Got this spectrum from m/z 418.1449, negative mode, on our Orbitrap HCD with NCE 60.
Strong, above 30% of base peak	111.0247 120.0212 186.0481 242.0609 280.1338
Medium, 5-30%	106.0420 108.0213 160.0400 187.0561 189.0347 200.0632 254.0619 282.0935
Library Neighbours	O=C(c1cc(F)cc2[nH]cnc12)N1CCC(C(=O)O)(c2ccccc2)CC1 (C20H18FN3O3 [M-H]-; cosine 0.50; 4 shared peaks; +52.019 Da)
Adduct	[M-H]-
Formula	C25H22FNO4
Fragments	282.0935 C17H13FNO2-, 280.1338 C18H18NO2-, 187.0561 C12H8FO-, 120.0212 C7H4O2-, 111.0247 C6H4FO-
Smiles	O=C(O)c1ccc(CN(CC2CC2)C(=O)c2ccc(Oc3ccccc3F)cc2)cc1
